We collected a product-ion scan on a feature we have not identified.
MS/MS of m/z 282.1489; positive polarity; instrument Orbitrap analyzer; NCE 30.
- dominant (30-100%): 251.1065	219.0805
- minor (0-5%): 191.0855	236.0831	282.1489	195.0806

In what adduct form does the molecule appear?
[M+H]+
Anyone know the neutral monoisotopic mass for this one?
281.1416
Precursor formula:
C18H20NO2+
m/z 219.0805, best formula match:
C16H11O+
What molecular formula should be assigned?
C18H19NO2
Rings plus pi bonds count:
10
What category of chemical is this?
Alkaloids and derivatives > Aporphines
Structure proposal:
COc1cc2c3c(c1O)-c1ccccc1CC3N(C)CC2
Which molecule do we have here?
(-)-Lirinidine
